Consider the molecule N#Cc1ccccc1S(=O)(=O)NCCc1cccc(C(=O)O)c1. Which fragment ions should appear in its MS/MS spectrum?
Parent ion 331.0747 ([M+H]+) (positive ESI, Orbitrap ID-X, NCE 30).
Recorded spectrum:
{"mz_array": [103.054, 105.070, 131.049, 149.060, 183.022, 331.075], "intensity_array": [35, 256, 999, 976, 462, 48], "assignment": ["C8H7+", "C8H9+", "C9H7O+", "C9H9O2+", "C7H7N2O2S+", "C16H15N2O4S+"]}
